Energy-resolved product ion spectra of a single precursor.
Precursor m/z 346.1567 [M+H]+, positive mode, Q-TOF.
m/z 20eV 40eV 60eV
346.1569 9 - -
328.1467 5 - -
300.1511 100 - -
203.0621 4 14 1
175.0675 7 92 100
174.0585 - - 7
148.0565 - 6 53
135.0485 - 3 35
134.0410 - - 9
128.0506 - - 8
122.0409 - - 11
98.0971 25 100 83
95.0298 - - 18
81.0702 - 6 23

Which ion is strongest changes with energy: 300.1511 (C17H19FN3O+) at the low end, 175.0675 (C10H8FN2+) at the high end.
formula	C18H20FN3O3
name	1-{2-[1-(4-fluorophenyl)-1H-pyrazol-3-yl]acetamido}cyclohexane-1-carboxylic acid
smiles	c1cn(-c2ccc(F)cc2)nc1CC(=O)NC1(C(=O)O)CCCCC1
